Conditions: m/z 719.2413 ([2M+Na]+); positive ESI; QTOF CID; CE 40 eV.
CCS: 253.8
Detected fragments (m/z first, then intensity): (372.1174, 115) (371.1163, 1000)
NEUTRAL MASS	348.1256
FORMULA	C16H20N4O3S
PRECURSOR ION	C32H40N8NaO6S2+
